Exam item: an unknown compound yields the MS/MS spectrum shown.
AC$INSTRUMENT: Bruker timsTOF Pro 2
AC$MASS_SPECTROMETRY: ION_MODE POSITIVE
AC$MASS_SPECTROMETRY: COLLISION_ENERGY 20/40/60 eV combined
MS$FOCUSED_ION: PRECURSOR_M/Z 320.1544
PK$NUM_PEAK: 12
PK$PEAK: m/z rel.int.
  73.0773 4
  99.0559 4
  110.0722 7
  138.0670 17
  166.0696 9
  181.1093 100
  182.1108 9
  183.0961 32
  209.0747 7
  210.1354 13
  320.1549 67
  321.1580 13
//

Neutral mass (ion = [M+H]+): 320.1544 - 1.0073 = 319.1471 Da.
Of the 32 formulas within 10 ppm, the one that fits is C15H21N5OS (+1.4 ppm, RDBE 8).
Fragment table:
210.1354 C9H16N5O+, loss of C6H6S
183.0961 C9H15N2S+, loss of C6H7N3O
181.1093 C8H13N4O+, loss of C7H9NS
166.0696 C9H12NS+, loss of C6H10N4O
138.0670 C6H8N3O+, loss of C9H14N2S
Solution: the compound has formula C15H21N5OS and SMILES Cc1nn(C)cc1NC(=O)NCCN1CCc2sccc2C1.
